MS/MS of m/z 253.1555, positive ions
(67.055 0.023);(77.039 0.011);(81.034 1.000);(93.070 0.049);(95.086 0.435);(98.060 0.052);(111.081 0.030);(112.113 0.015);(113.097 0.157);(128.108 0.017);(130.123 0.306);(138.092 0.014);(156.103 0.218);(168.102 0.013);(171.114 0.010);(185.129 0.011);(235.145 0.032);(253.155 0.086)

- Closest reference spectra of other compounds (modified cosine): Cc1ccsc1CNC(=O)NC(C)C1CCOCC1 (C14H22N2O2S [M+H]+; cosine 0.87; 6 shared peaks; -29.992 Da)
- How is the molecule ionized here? [M+H]+
- Candidate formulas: C11H25O4P (-3.3 ppm), C13H20N2O3 (+3.3 ppm), C11H22F2N2S (+4.2 ppm), C13H20F4 (-7.5 ppm); 9 CHNOPSFCl formulas within 10 ppm
- Formula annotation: C13H20N2O3
- Translate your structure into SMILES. c1coc(CNC(=O)NCC2CCOC(C)C2)c1
- MS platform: Bruker timsTOF Pro 2
- Which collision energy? 20/40/60 eV combined
